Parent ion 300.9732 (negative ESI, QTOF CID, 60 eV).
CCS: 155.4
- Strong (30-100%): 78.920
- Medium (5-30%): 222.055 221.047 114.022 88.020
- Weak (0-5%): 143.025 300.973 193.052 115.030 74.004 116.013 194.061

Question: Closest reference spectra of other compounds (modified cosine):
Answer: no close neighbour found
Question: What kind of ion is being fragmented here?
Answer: [M-H]-
Question: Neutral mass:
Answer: 301.9803
Question: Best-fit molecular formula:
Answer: C12H7BrN4O
Question: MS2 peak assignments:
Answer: 222.055 C12H6N4O-, 221.047 C12H5N4O-, 193.052 C11H5N4-, 143.025 C8H3N2O-, 115.030 C7H3N2-, 114.022 C7H2N2-, 78.920 Br-
Question: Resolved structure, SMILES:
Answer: O=c1[nH]c(-c2ccncn2)nc2ccc(Br)cc12
Question: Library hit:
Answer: 6-bromo-2-(pyrimidin-4-yl)-3,4-dihydroquinazolin-4-one
